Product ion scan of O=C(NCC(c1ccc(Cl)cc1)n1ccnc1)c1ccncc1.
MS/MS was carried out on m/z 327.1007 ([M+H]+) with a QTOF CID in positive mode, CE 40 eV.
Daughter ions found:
[69.0454, 183] "C3H5N2+";
[78.0344, 392] "C5H4N+";
[106.0291, 1000] "C6H4NO+";
[169.0888, 28];
[204.0578, 79];
[231.0690, 130] "C13H12ClN2+";
[259.0636, 32] "C14H12ClN2O+"
Collision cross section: 182.2
